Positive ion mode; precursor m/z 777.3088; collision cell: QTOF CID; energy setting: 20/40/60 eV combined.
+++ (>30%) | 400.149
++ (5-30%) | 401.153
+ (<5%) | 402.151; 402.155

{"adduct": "[2M+Na]+", "formula": "C19H19N7O2"}
